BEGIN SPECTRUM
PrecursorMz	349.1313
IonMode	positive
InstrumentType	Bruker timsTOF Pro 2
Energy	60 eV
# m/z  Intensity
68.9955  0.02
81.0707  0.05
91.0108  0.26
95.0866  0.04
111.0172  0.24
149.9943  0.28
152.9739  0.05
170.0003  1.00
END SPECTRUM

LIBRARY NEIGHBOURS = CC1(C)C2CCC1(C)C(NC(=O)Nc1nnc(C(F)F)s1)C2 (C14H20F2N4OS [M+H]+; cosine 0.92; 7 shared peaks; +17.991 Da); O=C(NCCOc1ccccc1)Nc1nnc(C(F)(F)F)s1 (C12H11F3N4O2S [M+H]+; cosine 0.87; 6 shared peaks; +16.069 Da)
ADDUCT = [M+H]+
NEUTRAL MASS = 348.1232
FORMULA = C14H19F3N4OS
FRAGMENTS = 170.0003 C3H3F3N3S+; 152.9739 C3F3N2S+; 95.0866 C7H11+; 81.0707 C6H9+
SMILES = O=C(Nc1nnc(C(F)(F)F)s1)NC1CCC2CCCCC2C1
